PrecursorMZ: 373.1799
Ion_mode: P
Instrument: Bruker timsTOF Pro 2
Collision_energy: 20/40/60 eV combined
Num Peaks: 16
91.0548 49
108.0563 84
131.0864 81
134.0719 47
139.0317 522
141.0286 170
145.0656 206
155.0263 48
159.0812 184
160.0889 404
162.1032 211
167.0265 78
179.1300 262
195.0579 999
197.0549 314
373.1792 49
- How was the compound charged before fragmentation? [M+H]+
- Molecular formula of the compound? C20H25ClN4O
- Structure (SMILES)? Cc1cc(Cl)cc2c1OCCCC2NC1CCN(c2ncccn2)CC1
